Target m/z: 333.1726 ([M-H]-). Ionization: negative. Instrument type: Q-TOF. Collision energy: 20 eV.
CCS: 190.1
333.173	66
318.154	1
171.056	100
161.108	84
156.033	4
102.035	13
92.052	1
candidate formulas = C14H27ClF4N2 (0.0 ppm), C20H22N4O (+1.5 ppm), C15H22F4N4 (+5.4 ppm), C16H28ClFN2O2 (-7.4 ppm); 33 CHNOPSFCl formulas within 10 ppm
formula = C20H22N4O
fragments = 171.056 C10H7N2O-; 161.108 C10H13N2-; 156.033 C9H4N2O-; 102.035 C7H4N-
rdbe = 12
smiles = CC(NC(=O)N1CCN(c2ccccc2)CC1)c1ccc(C#N)cc1
